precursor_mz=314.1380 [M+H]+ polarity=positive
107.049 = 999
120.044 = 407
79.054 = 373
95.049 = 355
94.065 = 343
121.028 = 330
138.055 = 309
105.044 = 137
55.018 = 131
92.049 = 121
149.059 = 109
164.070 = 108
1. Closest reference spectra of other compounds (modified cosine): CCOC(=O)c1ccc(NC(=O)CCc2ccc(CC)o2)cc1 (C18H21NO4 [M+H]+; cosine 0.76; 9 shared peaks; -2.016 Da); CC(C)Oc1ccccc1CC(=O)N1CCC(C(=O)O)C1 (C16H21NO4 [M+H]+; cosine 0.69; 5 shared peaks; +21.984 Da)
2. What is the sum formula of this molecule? C18H19NO4
3. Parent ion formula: C18H20NO4+
4. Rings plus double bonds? 10
5. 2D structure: CCOC(=O)c1cccc(NC(=O)CCOc2ccccc2)c1
6. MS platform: Orbitrap ID-X
7. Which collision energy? NCE 60
